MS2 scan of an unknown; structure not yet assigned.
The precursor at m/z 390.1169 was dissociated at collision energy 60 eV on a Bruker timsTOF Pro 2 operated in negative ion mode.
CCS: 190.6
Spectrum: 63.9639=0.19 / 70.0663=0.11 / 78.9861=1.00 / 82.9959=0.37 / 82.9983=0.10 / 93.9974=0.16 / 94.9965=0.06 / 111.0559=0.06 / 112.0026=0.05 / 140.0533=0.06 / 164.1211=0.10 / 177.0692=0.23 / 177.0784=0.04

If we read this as [M+HCOO]-, the neutral should be 390.1169 - 44.9982 = 345.1187 Da.
Formula: C14H23N3O3S2, +1.8 ppm, RDBE 5 (one of 69 candidates at 10 ppm).
Fragment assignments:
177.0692 C6H13N2O2S-, loss of C9H11NO3S
93.9974 CH4NO2S-, loss of C14H20N2O3S
82.9959 C4H3S-, loss of C11H21N3O5S
78.9861 CH3O2S-, loss of C14H21N3O3S
63.9639 O2S-, loss of C15H24N3O3S
Give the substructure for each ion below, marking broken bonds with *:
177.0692 *NC1CCN(S(C)(=O)=O)CC1
93.9974 *N(*)S(C)(=O)=O
82.9959 *c1cccs1
78.9861 *S(C)(=O)=O
All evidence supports C14H23N3O3S2 with the connectivity CCC(NC(=O)NC1CCN(S(C)(=O)=O)CC1)c1cccs1.
